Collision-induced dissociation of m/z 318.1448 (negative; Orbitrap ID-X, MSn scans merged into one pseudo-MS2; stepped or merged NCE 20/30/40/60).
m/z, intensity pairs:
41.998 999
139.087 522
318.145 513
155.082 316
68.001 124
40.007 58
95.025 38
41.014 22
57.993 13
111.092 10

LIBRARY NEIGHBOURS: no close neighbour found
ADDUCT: [M-H]-
FORMULA: C16H21N3O4
FRAGMENTS: 68.001 C2N2O-; 41.998 CNO-; 40.007 CN2-
DIAGNOSTIC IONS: 41.998 = cyanate
SMILES: n1onc(NC(=O)C(CC)CC)c1-c1ccc(OC)c(OC)c1
